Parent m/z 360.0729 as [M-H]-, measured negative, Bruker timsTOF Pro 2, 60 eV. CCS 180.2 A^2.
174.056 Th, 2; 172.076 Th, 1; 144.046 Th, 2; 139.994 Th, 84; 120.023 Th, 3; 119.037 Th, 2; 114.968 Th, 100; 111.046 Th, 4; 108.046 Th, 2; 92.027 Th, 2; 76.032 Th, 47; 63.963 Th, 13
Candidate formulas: C15H17F2NO5S (+1.7 ppm), C10H12F5N5O4 (-2.1 ppm), C11H22ClFN3O3PS (+2.7 ppm), C10H20NO11P (+7.7 ppm), C10H15F4N5O3S (-8.3 ppm); 111 CHNOPSFCl formulas within 10 ppm. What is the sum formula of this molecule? C15H17F2NO5S. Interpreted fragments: 139.994 C6H4O2S-; 114.968 CHF2O2S-; 76.032 C6H4-. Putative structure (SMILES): COC(=O)C1CCCC1NC(=O)c1ccc(S(=O)(=O)C(F)F)cc1.
